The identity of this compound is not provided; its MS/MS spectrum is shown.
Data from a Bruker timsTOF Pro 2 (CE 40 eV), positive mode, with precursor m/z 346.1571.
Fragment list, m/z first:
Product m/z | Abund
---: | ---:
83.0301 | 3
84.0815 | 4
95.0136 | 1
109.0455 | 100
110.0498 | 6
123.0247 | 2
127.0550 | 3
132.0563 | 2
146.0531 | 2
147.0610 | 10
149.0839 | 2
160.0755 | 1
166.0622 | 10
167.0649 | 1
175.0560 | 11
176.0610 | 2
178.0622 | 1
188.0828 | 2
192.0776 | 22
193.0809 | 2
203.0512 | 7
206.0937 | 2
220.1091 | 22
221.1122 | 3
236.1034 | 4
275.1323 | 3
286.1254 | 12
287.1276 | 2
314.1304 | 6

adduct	[M+H]+
formula	C18H20FN3O3
smiles	COC(=O)c1ccc(N2CCCC(OCc3ccccc3F)C2)nn1
